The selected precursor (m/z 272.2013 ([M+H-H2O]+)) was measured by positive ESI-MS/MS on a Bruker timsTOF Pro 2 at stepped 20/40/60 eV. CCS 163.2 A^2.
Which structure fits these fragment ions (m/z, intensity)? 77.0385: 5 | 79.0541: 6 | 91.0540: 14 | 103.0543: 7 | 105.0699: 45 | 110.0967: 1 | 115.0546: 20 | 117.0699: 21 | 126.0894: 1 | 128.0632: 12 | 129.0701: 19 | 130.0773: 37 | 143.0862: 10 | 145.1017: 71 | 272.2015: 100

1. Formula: C18H27NO2
2. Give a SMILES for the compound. Cc1cccc(C2CC(NCC3(CCO)CCOC3)C2)c1
